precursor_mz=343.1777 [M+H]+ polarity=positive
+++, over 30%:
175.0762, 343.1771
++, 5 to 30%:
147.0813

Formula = C18H22N4O3
Fragments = 175.0762 C11H11O2+; 147.0813 C10H11O+
Smiles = C1(c2cc(C(=O)N3CCOC(c4nncn4C)C3)c(C3CC3)o2)CC1
Instrument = Bruker timsTOF Pro 2
Collision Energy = 20 eV
Ccs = 184.1
